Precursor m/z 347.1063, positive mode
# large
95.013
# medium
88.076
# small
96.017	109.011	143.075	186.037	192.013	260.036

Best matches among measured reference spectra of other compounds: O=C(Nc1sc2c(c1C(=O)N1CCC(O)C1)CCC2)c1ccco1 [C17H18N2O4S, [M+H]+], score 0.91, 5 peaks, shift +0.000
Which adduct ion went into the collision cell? [M+H]+
Computed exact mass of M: 346.0987
Formula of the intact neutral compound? C17H18N2O4S
What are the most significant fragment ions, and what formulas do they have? 192.013 C9H6NO2S+, 95.013 C5H3O2+, 88.076 C4H10NO+
Best-matching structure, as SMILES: C1CN(C(=O)c2c(NC(=O)c3ccco3)sc3c2CCC3)CCO1
Instrument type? Bruker timsTOF Pro 2
CE: 60 eV
Collision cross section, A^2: 251.2
